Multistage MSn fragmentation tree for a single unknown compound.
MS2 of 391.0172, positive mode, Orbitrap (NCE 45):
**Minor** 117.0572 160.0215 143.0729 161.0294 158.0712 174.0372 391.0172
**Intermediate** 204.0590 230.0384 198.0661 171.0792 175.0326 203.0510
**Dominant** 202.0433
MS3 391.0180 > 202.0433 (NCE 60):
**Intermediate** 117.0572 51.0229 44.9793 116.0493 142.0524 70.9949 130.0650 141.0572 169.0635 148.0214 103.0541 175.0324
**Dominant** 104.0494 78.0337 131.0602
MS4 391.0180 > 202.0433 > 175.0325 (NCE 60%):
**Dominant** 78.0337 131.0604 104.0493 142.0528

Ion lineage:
C17H13Cl2N4OS+ -(C7H5Cl2NO)-> C10H8N3S+ -(CHN)-> C9H7N2S+
1. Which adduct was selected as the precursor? [M+H]+
2. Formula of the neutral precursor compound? C17H12Cl2N4OS
3. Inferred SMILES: O=C(CSc1ccc(-c2cccnc2)nn1)Nc1cc(Cl)ccc1Cl
